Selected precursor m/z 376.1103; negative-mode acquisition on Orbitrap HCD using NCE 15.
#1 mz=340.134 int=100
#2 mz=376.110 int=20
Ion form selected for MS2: [M+Cl]-
What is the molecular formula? C15H23N3O4S
What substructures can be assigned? amide, tertiary amine, sulfonamide, benzene ring, morpholine
SMILES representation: CC(=O)Nc1ccc(S(=O)(=O)NCCCN2CCOCC2)cc1
